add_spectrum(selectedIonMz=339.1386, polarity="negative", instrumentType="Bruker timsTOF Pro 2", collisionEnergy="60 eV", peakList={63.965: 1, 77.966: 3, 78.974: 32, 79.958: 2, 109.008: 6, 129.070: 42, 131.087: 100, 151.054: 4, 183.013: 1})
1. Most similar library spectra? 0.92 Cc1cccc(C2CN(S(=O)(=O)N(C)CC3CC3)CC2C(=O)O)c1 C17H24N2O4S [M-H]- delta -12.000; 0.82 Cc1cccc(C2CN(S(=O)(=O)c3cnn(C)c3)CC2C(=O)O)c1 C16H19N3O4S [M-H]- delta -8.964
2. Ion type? [M-H]-
3. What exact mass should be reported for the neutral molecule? 340.1457
4. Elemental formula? C16H24N2O4S
5. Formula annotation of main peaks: 131.087 C10H11-; 129.070 C10H9-; 78.974 HNO2S-
6. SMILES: Cc1ccc(C2CN(S(=O)(=O)N(C)C(C)C)CC2C(=O)O)cc1
